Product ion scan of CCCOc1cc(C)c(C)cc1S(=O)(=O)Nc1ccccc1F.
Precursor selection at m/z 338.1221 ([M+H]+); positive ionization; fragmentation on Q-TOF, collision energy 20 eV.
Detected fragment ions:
169.0327:100 174.0029:23[C6H5FNO2S+] 164.1202:23 185.0274:20[C8H9O3S+] 227.0745:13[C11H15O3S+] 110.0405:12[C6H5FN+] 153.0374:11[C8H9OS+] 296.0756:10[C14H15FNO3S+]
CCS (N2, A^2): 175.9
